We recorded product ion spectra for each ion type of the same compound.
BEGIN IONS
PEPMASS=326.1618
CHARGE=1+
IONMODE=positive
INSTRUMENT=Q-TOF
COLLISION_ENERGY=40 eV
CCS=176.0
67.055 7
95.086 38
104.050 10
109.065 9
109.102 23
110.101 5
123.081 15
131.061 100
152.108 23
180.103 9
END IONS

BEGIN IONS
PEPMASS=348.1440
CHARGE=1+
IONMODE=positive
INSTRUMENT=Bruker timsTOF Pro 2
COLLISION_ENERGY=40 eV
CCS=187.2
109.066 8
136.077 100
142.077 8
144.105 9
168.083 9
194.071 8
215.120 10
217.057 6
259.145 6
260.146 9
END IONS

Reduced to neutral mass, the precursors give 325.1545 from 326.1618 as [M+H]+; 325.1548 from 348.1440 as [M+Na]+.
- Molecular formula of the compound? C17H19N5O2
- Annotated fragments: from the [M+H]+ precursor, 152.108 C9H14NO+, 123.081 C8H11O+, 109.102 C8H13+, 104.050 C7H6N+, 95.086 C7H11+
- Please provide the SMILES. O=C1CC2(CCCCC2)C(=O)N1Cc1nnnn1-c1ccccc1
